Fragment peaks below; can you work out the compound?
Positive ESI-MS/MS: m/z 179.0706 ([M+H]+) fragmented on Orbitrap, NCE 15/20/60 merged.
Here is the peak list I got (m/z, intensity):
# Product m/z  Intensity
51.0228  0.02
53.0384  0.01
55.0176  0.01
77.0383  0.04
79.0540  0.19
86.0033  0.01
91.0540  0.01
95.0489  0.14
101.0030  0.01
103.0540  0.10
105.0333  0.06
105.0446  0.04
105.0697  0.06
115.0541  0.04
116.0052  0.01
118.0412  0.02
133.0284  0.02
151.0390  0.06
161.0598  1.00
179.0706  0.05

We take [M+H]+, so the intact neutral weighs 179.0706 - 1.0073 = 178.0633 Da.
Within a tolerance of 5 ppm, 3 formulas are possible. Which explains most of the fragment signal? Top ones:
C10H10O3 +1.8 ppm, 97%
C8H12F2S +3.1 ppm, 15%
C7H11FO4 -4.6 ppm, 1%
Assigning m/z 161.0598 as C10H9O2+ works for C10H10O3; the same peak has no subformula in C8H12F2S.
best_formula=C10H10O3 ppm_error=+1.8 rdbe=6
Reading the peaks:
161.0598 C10H9O2+, loss of water (H2O)
105.0333 C7H5O+, loss of C3H6O2; benzoyl
103.0540 C8H7+, loss of C2H4O3
95.0489 C6H7O+, loss of C4H4O2
79.0540 C6H7+, loss of C4H4O3
Fragments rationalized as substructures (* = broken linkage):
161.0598 *C(=O)c1cccc2c1OCC2C
Structure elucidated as CC1COc2c(C(=O)O)cccc21; its formula is C10H10O3.
